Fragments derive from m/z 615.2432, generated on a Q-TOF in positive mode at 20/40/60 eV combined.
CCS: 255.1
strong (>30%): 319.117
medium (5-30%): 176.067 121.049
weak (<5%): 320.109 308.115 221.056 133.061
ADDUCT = [2M+Na]+
FORMULA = C16H16N4O2
